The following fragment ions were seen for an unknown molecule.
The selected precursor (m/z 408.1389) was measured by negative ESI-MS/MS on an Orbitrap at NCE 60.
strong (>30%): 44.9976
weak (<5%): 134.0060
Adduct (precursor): [M+HCOO]-
Chemical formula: C21H21N3OS
Structure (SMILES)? CCC(C(=O)Nc1cccc(-c2cn3c(n2)SCC3)c1)c1ccccc1
